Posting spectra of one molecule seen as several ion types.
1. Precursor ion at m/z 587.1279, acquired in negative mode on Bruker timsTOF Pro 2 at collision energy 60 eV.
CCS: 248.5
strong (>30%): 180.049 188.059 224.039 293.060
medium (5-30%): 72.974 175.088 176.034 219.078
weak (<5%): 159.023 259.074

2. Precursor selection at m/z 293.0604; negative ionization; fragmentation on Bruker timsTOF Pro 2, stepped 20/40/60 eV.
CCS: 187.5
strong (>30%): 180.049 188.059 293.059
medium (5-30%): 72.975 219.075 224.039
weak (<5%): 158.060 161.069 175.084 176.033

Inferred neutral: 294.0676 from 587.1279 as [2M-H]-; 294.0677 from 293.0604 as [M-H]-
{"formula": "C13H14N2O4S", "fragments": "from the [M-H]- precursor, 219.075 C11H11N2O3-, 188.059 C10H8N2O2-, 176.033 C9H6NO3-, 158.060 C10H8NO-, 72.975 C2HOS-", "smiles": "O=C(CN1CSCC1=O)NCc1cccc(C(=O)O)c1", "name": "3-{[2-(4-oxo-1,3-thiazolidin-3-yl)acetamido]methyl}benzoic acid"}
